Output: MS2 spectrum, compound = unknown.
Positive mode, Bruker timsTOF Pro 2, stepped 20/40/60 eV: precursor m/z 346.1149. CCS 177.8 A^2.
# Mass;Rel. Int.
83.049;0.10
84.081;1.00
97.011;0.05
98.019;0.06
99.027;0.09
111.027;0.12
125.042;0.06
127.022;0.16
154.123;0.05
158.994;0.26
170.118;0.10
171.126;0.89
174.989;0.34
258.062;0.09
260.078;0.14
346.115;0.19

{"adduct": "[M+H]+", "formula": "C15H23NO4S2", "smiles": "Cc1cc(C)c(S(=O)(=O)N2CC(C)(C)OC3(CCOC3)C2)s1"}
